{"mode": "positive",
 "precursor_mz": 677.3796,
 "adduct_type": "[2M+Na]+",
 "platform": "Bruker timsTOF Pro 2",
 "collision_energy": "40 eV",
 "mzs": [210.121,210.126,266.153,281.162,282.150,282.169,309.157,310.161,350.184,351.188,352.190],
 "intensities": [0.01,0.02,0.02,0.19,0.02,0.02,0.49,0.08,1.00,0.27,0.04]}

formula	C19H25N3O2
precursor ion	C38H50N6NaO4+
rdbe	9
smiles	C(=O)(Nc1c(C)noc1C)N1CCCC(C)(c2ccccc2)CC1
name	N-(3,5-dimethyl-1,2-oxazol-4-yl)-4-methyl-4-phenylazepane-1-carboxamide
